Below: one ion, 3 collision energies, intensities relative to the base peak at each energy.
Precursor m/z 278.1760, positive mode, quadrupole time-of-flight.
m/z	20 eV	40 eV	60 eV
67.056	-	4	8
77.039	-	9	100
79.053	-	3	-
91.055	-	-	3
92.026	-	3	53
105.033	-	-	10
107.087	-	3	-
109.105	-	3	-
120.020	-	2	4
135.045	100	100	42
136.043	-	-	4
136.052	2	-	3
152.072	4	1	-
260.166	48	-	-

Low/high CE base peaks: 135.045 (C8H7O2+) / 77.039 (C6H5+).
Adduct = [M+H]+
Formula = C16H23NO3
Smiles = COc1ccccc1C(=O)NCC1(O)CCCCCC1
